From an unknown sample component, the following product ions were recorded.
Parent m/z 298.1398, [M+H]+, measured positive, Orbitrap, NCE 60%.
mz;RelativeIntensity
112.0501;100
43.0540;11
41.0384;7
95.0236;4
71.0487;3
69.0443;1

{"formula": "C13H19N3O5", "smiles": "CC(C)C(=O)Nc1ccn(C2CC(O)C(CO)O2)c(=O)n1"}
